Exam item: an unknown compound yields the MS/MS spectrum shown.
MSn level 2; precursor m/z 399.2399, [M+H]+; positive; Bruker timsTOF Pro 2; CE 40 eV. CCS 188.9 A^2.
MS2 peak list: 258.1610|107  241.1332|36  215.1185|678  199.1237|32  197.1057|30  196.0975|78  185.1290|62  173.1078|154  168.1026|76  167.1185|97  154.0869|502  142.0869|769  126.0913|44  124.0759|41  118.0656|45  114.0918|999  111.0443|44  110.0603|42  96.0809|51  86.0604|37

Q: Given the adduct [M+H]+, what is the neutral mass? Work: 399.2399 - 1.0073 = 398.2326 Da.
Against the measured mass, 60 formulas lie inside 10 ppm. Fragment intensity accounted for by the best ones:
C22H30N4O3 +2.1 ppm, 98%
C16H31N8O2P +4.7 ppm, 96%
C15H27FN10O2 +6.0 ppm, 96%
Equal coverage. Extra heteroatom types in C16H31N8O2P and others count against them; C22H30N4O3 stands (+2.1 ppm, RDBE 10).
Subformula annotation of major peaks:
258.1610 C15H20N3O+, loss of C7H11NO2
215.1185 C13H15N2O+, loss of C9H16N2O2
196.0975 C10H14NO3+, loss of C12H17N3
173.1078 C11H13N2+, loss of C11H18N2O3
168.1026 C9H14NO2+, loss of C13H17N3O
167.1185 C9H15N2O+, loss of C13H16N2O2
154.0869 C8H12NO2+, loss of C14H19N3O
142.0869 C7H12NO2+, loss of C15H19N3O
114.0918 C6H12NO+, loss of C16H19N3O2
Here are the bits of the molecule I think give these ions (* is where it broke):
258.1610 *N1CCOCC1c1c(C)nn(-c2ccccc2)c1C
215.1185 *OCC(*)c1c(C)nn(-c2ccccc2)c1C
196.0975 *C(=O)CCCCC(=O)N1CCOCC1*
173.1078 *c1c(C)nn(-c2ccccc2)c1C
Confirmed: CNC(=O)CCCCC(=O)N1CCOCC1c1c(C)nn(-c2ccccc2)c1C (C22H30N4O3).
